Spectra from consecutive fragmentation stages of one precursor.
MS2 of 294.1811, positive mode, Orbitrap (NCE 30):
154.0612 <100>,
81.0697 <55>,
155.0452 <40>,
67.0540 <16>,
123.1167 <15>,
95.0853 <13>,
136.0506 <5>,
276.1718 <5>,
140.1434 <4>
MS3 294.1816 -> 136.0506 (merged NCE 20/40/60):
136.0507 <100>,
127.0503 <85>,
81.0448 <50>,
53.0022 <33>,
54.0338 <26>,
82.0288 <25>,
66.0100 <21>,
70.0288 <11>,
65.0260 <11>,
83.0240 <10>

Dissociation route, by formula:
C15H24N3O3+ -(C9H18O2)-> C6H6N3O+
Q: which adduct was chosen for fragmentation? [M+H]+
Which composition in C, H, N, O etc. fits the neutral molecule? C15H23N3O3
Structural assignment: COc1ccc(C(=O)NC(CCO)C2CCCCC2)nn1
